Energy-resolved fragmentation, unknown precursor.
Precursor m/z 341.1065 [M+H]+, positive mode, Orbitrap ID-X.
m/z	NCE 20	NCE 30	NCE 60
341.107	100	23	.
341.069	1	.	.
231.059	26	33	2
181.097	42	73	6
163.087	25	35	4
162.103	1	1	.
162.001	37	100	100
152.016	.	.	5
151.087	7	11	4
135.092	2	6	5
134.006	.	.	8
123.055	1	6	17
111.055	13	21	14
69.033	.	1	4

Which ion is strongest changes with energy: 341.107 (C17H17N4O2S+) at the low end, 162.001 (C8H4NOS+) at the high end.
1. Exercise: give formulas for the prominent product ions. 231.059 C12H11N2OS+, 163.087 C9H11N2O+, 162.001 C8H4NOS+, 151.087 C8H11N2O+, 123.055 C6H7N2O+, 111.055 C5H7N2O+
2. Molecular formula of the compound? C17H16N4O2S
3. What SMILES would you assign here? Cc1ccc(=O)n(CC2CN(C(=O)c3ccc4ncsc4c3)C2)n1
